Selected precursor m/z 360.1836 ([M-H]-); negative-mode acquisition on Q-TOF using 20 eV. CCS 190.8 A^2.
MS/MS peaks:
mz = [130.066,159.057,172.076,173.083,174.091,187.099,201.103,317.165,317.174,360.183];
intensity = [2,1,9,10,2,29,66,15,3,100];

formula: C21H23N5O
smiles: c1(Cc2nnn(CC(=O)NC(c3ccccc3)C3CC3)n2)ccc(C)cc1
name: N-[cyclopropyl(phenyl)methyl]-2-{5-[(4-methylphenyl)methyl]-2H-1,2,3,4-tetrazol-2-yl}acetamide
